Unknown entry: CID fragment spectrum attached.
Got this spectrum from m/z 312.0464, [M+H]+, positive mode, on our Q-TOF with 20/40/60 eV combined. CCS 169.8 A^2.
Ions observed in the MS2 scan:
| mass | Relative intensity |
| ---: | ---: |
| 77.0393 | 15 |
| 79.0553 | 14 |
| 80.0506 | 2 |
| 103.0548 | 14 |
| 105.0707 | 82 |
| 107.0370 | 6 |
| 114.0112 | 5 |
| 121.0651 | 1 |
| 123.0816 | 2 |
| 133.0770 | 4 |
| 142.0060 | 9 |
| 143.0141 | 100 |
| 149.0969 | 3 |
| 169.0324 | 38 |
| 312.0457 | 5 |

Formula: C14H14ClNO3S
Smiles: c1(Cl)cccc(O)c1NS(=O)(=O)c1ccc(C)c(C)c1
